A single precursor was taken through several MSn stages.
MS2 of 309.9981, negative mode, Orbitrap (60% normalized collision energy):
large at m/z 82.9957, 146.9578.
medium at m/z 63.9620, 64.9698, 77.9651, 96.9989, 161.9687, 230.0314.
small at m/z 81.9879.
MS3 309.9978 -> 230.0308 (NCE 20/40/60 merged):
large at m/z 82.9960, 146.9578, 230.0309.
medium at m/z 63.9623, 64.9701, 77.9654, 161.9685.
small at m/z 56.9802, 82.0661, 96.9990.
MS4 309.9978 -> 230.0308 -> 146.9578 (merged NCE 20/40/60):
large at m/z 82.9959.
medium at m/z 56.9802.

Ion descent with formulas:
C10H13ClNO4S2- -(CHClO2)-> C9H12NO2S2- -(C5H9N)-> C4H3O2S2-
Adduct: [M+Cl]-
Formula: C10H13NO4S2
Smiles: O=C(O)C1CCN(S(=O)(=O)c2cccs2)CC1
